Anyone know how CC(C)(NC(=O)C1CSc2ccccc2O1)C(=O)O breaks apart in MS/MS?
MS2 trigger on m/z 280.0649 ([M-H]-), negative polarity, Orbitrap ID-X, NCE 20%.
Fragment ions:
big peaks: 280.0641 [C13H14NO4S-]; 125.0062 [C6H5OS-]; 102.0557 [C4H8NO2-]. mid-size peaks: 154.0504 [C7H8NO3-]. small peaks: 123.9986 [C6H4OS-]; 87.0084.
